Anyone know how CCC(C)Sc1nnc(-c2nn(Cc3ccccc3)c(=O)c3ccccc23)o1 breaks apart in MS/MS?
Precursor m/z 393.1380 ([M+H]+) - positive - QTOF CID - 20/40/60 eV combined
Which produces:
91.054 100 C7H7+
130.029 12 C8H4NO+
204.023 2
231.034 2 C10H7N4OS+
259.028 3 C11H7N4O2S+
263.082 20
337.076 36 C17H13N4O2S+
339.074 3
393.138 32 C21H21N4O2S+
CCS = 197.1
